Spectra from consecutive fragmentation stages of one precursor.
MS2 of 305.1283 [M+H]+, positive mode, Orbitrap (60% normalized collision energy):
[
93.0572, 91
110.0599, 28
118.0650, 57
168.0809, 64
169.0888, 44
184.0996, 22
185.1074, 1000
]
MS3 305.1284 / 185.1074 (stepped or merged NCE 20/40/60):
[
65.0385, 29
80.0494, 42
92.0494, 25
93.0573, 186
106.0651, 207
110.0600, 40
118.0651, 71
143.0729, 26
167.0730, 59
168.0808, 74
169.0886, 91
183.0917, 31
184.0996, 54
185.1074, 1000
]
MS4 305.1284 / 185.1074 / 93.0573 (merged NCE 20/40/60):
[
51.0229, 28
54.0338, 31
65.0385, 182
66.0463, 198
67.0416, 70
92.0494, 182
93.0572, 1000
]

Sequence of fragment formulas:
C19H17N2O2+, minus C7H4O2 gives C12H13N2+, minus C6H6N gives C6H7N+
FORMULA	C19H16N2O2
SMILES	O=C(Nc1ccc(Cc2ccncc2)cc1)c1ccccc1O
